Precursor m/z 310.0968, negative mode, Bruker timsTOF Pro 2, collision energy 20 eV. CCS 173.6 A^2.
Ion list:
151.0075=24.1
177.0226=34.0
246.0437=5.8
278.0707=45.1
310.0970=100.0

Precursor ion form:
[M-H]-
Formulas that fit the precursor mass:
C7H17F4N5O2S (+0.5 ppm), C14H18ClN3O3 (+1.3 ppm), C10H22N3O4PS (-9.0 ppm); 41 CHNOPSFCl formulas within 10 ppm
Which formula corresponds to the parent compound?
C14H18ClN3O3
What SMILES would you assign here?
COCCN(CCOC)C(=O)c1n[nH]c2ccc(Cl)cc12
